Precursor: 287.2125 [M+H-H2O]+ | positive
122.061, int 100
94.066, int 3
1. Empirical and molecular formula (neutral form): C18H28N2O2
2. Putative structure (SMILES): Cc1ccc(C(=O)N2CCCC2C2CCCCC2(C)O)n1C
3. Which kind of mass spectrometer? Bruker timsTOF Pro 2
4. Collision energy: 40 eV
5. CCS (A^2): 166.7
